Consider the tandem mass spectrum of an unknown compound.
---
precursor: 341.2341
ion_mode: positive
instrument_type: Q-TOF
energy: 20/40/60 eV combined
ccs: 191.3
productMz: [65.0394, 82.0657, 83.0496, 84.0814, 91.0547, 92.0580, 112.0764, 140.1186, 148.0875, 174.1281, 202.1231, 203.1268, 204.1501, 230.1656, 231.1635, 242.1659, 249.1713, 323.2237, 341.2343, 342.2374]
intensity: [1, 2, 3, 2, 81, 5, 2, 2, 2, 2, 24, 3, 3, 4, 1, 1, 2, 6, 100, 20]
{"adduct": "[M+H]+", "neutral_mass": "340.2263", "fragments": "323.2237 C20H27N4+; 204.1501 C12H18N3+; 202.1231 C13H16NO+; 91.0547 C7H7+", "neutral_losses": "H2O (water) to 323.2237", "formula": "C20H28N4O", "groups": "amide; tertiary amine; benzene ring; pyrrolidine; pyrazole", "smiles": "CC(C)c1nn(C)cc1NC(=O)C1CN(Cc2ccccc2)CC1C"}
